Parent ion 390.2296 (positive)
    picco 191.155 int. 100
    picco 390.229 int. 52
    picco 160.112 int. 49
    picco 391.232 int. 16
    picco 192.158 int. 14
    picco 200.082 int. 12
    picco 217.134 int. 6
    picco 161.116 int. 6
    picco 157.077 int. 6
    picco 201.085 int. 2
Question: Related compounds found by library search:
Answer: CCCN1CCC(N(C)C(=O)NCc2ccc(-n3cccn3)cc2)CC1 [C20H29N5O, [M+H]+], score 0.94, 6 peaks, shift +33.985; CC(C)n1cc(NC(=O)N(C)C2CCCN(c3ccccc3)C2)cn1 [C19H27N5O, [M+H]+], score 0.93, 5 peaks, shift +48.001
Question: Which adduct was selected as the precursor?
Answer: [M+H]+
Question: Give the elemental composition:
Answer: C23H27N5O
Question: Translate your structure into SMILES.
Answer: CN(C(=O)NCc1ccccc1-n1cccn1)C1CCCN(c2ccccc2)C1
Question: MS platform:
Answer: Bruker timsTOF Pro 2
Question: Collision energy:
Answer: 20 eV
Question: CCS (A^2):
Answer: 194.5
